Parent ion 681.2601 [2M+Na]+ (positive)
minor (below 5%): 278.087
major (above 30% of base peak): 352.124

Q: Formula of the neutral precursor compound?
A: C15H18F3N3O2
Q: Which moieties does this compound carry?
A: amide; urea; benzene ring; piperidine; aryl fluoride
Q: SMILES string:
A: CN(C)C(=O)N1CCC(C(=O)Nc2cc(F)c(F)cc2F)CC1
Q: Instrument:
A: Bruker timsTOF Pro 2
Q: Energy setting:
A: 40 eV
Q: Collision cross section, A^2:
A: 237.7
